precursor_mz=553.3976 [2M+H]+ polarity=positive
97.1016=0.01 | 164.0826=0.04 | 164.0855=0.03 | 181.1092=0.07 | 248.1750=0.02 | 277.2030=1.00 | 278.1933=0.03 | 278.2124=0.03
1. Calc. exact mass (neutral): 276.1950
2. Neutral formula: C15H24N4O
3. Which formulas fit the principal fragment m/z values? 277.2030 C15H25N4O+, 181.1092 C8H13N4O+, 164.0826 C8H10N3O+
4. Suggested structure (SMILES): CC1CCC(NC(=O)c2cc(C3CCNC3)n[nH]2)CC1
5. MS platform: Bruker timsTOF Pro 2
6. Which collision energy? 40 eV
7. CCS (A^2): 263.1
